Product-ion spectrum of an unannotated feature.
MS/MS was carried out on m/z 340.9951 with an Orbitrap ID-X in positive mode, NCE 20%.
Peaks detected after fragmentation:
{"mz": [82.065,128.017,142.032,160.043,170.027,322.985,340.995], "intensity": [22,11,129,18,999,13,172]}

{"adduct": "[M+H]+", "formula": "C13H13BrN2O2S", "smiles": "Cc1nc(SCC(=O)Nc2ccccc2Br)oc1C"}
